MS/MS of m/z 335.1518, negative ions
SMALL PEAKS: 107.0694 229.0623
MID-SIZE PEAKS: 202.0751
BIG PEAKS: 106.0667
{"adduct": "[M-H]-", "neutral_mass": "336.1586", "formula": "C19H20N4O2", "fragments": "106.0667 C7H8N-", "groups": "amide; methoxy; benzene ring; pyridine; pyrazole", "smiles": "COc1cccc(-c2cc(NC(=O)Cc3ccncc3C)n(C)n2)c1", "name": "N-[3-(3-methoxyphenyl)-1-methyl-1H-pyrazol-5-yl]-2-(3-methylpyridin-4-yl)acetamide", "instrument": "Bruker timsTOF Pro 2", "collision_energy": "40 eV", "ccs": "191.3"}
